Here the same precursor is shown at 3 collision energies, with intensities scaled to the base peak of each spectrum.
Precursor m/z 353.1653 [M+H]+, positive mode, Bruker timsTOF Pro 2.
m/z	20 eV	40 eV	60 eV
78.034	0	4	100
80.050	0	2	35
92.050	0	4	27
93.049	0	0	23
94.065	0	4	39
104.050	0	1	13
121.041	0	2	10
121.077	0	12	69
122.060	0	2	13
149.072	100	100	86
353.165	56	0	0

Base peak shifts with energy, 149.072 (C8H9N2O+) first, then 78.034 (C5H4N+) at the top of the ramp.
{"fragments": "149.072 C8H9N2O+, 121.077 C7H9N2+, 104.050 C7H6N+, 93.049 C2H9N2S+, 92.050 C6H6N+, 80.050 C5H6N+, 78.034 C5H4N+", "formula": "C16H24N4O3S", "smiles": "CN(C)c1ncccc1C(=O)N1CC(S(=O)(=O)NC2CCCC2)C1"}
